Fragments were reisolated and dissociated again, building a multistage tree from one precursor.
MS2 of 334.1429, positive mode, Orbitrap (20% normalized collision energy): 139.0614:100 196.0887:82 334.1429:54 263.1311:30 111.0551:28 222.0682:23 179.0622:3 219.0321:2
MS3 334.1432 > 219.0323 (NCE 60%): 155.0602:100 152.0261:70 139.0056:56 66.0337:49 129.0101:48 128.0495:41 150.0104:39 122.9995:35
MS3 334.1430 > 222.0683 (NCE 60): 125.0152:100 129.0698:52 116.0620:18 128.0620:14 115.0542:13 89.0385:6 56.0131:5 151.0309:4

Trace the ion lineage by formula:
C16H21ClN5O+ -(C4H8N4)-> C12H13ClNO+
Adduct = [M+H]+
Formula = C16H20ClN5O
Name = 4-(4-chlorophenyl)-N-(1,5-dimethyl-1H-1,2,3-triazol-4-yl)piperidine-1-carboxamide
Smiles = Cc1c(NC(=O)N2CCC(c3ccc(Cl)cc3)CC2)nnn1C
